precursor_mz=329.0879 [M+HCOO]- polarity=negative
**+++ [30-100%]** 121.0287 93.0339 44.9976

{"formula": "C13H16O7", "np_class": "Shikimates and Phenylpropanoids; Phenolic acids (C6-C1)", "smiles": "O=Cc1ccccc1OC1OC(CO)C(O)C(O)C1O", "name": "Helicin", "instrument": "Orbitrap ID-X", "collision_energy": "60% (normalized)"}
